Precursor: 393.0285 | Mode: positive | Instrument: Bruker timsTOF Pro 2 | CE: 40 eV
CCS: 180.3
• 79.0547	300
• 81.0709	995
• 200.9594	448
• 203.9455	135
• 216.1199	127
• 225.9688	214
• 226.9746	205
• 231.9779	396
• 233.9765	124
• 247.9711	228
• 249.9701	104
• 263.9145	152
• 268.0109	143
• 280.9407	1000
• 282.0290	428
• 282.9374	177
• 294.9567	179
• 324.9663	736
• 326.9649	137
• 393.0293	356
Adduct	[M+H]+
Formula	C14H18BrFN2O3S
Precursor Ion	C14H19BrFN2O3S+
Groups	aniline nitrogen, sulfonamide, benzene ring, morpholine, aryl fluoride, aryl bromide
Smiles	NS(=O)(=O)c1cc(F)c(N2CCOC3(CCCC3)C2)c(Br)c1
